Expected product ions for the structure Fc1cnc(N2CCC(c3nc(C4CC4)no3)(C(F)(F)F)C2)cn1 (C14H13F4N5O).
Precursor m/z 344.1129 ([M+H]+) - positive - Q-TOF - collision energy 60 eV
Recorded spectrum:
strong (>30%): 89.0197 [C4H3F2+] 109.0262 [C4H4F3+] 137.0214
medium (5-30%): 97.0197 [C4H2FN2+] 117.0150 150.0464 [C7H5FN3+] 164.0620 [C8H7FN3+] 194.0529 [C9H6F2N3+]
CCS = 172.2
